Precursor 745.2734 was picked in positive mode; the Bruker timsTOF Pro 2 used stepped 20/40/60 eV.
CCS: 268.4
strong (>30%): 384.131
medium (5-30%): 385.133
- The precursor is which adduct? [2M+Na]+
- What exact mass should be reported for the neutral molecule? 361.1413
- Proposed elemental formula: C16H19F4N3O2
- Calc. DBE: 7
